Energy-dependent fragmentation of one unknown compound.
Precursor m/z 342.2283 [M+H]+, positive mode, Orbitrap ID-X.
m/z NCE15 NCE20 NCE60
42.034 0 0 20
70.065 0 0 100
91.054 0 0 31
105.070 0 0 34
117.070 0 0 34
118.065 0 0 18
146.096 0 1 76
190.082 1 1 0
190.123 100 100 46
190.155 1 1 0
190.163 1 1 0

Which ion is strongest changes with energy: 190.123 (C12H16NO+) at the low end, 70.065 (C4H8N+) at the high end.
Question: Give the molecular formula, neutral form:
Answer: C19H27N5O
Question: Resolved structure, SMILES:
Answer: CC(c1nnnn1C1CCCCC1)N1CCOC(c2ccccc2)C1
